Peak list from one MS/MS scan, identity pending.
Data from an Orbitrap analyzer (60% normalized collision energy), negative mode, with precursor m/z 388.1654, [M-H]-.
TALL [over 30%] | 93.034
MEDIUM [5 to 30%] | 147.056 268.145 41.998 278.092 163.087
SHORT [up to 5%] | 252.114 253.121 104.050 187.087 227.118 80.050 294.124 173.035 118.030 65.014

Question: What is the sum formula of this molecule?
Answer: C23H23N3O3
Question: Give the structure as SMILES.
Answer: Cc1ccc(NC(=O)c2cccc(N(C)C)c2)cc1NC(=O)c1ccc(O)cc1
